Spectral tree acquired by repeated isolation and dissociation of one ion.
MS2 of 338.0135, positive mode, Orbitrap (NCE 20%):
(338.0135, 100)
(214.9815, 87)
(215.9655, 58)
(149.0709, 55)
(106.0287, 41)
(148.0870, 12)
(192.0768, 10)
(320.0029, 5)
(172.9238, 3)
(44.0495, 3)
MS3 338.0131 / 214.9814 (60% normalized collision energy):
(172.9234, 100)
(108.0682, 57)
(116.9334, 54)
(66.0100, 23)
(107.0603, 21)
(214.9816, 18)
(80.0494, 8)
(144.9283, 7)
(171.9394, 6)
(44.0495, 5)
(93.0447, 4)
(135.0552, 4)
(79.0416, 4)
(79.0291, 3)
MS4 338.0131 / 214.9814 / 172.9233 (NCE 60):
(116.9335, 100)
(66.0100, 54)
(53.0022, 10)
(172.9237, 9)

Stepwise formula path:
C13H13BrN3O3+, minus C6H5NO2 gives C7H8BrN2O+
Adduct	[M+H]+
Formula	C13H12BrN3O3
Smiles	c1(C(=O)NCCNC(=O)c2ccc(Br)o2)cccnc1
Name	N-(2-{[(5-bromofuran-2-yl)carbonyl]amino}ethyl)pyridine-3-carboxamide
